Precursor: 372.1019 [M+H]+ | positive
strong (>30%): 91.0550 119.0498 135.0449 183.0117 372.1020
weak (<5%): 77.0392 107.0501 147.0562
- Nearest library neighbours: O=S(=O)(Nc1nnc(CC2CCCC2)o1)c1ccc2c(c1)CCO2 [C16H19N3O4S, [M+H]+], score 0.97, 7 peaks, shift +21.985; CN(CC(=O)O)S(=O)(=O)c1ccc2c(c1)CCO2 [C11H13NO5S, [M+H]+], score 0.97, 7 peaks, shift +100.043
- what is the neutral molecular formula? C18H17N3O4S
- Major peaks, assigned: 183.0117 C8H7O3S+; 119.0498 C8H7O+; 91.0550 C7H7+
- Indicative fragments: 91.0550 = benzyl/tropylium
- Which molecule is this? N-[5-(2,4-dimethylphenyl)-1,3,4-oxadiazol-2-yl]-2,3-dihydro-1-benzofuran-5-sulfonamide
- SMILES: Cc1ccc(-c2nnc(NS(=O)(=O)c3ccc4c(c3)CCO4)o2)c(C)c1
- MS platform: Bruker timsTOF Pro 2
- Collision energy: 20/40/60 eV combined
- Collision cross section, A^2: 191.8
